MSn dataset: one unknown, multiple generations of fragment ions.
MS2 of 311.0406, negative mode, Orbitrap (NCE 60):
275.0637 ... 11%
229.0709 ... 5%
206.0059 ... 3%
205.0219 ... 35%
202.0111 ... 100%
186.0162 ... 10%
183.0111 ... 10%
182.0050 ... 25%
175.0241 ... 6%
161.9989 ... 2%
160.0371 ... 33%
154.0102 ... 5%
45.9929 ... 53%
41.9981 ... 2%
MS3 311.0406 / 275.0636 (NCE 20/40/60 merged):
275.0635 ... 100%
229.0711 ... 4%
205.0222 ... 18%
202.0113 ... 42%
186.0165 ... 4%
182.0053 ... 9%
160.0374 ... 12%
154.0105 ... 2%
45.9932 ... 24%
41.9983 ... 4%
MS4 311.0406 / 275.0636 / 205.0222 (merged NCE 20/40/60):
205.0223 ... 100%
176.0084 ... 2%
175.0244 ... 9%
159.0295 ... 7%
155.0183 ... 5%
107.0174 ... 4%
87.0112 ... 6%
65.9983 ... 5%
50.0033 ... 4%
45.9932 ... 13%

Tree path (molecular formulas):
C11H11ClF3N2O3-, minus ClH gives C11H10F3N2O3-, minus CH7FO2 gives C10H3F2N2O-
Adduct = [M+Cl]-
Formula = C11H11F3N2O3
Smiles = CC(C)C(=O)Nc1ccc([N+](=O)[O-])c(C(F)(F)F)c1
Name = flutamide
